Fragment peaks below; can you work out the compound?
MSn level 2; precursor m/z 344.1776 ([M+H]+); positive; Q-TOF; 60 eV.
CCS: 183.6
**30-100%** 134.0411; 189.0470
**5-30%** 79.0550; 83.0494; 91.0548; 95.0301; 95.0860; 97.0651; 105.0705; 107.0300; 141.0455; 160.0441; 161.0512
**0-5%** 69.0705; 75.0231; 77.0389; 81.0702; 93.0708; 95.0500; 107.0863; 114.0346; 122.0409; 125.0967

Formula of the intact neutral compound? C19H22FN3O2. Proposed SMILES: CN(C(=O)c1ccn(-c2ccc(F)cc2)n1)C1C2CCOC2C1(C)C.
